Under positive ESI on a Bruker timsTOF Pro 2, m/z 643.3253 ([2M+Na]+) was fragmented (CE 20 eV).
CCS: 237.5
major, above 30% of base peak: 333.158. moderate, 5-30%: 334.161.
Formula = C19H22N2O2
Fragments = 333.158 C19H22N2NaO2+
